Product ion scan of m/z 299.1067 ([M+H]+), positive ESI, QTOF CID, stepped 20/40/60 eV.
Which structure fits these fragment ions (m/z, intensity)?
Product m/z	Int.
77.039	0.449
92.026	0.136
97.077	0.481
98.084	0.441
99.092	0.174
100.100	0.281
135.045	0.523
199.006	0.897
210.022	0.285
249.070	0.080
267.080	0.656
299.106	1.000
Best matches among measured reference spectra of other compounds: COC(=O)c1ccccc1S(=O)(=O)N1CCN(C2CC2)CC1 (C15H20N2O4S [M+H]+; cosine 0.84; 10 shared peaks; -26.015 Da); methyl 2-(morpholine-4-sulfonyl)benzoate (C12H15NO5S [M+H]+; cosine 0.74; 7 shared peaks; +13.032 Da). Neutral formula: C13H18N2O4S. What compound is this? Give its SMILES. COC(=O)c1ccccc1S(=O)(=O)N1CCN(C)CC1.
